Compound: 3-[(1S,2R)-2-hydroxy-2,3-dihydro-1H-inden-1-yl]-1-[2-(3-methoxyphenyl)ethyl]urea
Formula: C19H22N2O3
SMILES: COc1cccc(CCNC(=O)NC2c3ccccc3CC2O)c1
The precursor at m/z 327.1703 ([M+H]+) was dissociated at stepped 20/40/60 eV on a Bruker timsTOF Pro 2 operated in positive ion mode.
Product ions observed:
77.039 13
79.054 16
91.055 8
103.054 15
105.070 48
115.054 10
120.057 4
133.065 100
135.081 57
150.092 11
152.107 13
178.087 12
195.113 31
CCS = 170.1
